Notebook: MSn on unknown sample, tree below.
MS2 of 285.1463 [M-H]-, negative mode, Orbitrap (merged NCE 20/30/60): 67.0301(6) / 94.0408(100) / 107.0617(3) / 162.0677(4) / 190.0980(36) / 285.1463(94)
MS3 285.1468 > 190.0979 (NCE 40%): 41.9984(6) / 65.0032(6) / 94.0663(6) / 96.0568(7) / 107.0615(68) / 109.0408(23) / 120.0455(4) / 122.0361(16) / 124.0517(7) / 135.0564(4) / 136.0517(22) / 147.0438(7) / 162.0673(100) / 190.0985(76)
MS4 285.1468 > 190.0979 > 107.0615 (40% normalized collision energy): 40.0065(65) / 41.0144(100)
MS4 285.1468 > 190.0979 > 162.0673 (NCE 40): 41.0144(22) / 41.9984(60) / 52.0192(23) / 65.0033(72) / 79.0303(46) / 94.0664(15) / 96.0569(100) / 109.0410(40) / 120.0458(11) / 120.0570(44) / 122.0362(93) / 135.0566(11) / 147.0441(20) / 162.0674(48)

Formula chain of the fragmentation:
C14H17N6O- -(C4H5N3)-> C10H12N3O- -(C4H5NO)-> C6H7N2-
C14H17N6O- -(C4H5N3)-> C10H12N3O- -(C2H4)-> C8H8N3O-
1. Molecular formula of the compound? C14H18N6O
2. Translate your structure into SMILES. Cc1cc(=O)[nH]c(N2CCCC(Nc3cnccn3)C2)n1
